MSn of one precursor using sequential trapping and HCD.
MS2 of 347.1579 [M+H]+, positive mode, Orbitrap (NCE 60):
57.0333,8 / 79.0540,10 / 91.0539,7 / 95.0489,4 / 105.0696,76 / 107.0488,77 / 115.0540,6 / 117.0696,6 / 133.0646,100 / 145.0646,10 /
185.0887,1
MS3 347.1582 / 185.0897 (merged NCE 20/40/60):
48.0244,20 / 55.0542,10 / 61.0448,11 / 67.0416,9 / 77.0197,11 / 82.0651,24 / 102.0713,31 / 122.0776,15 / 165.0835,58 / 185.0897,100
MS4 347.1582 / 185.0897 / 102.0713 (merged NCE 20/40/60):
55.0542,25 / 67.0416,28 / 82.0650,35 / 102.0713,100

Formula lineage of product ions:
C16H22F3N2O3+, minus C10H10O2 gives C6H12F3N2O+, minus CH3F2NO gives C5H9FN+
Formula: C16H21F3N2O3
Smiles: CC(C)C(NC(=O)NC1c2ccccc2OCC1CO)C(F)(F)F
